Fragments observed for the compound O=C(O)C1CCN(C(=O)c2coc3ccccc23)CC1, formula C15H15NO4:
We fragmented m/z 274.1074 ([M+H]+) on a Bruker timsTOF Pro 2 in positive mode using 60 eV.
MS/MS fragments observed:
mz[89.039]=100 "C7H5+", mz[117.034]=12 "C8H5O+", mz[145.029]=80 "C9H5O2+"
